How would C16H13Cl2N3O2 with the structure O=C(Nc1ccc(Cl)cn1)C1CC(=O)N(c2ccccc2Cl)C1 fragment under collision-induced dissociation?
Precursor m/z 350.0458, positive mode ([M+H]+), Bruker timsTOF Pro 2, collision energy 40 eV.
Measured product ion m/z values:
>30%: 140.0270; 165.0220; 183.0325
5-30%: 111.9965; 129.0220; 211.0280
<5%: 77.0391; 194.0371; 195.0331
Collision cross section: 175.6
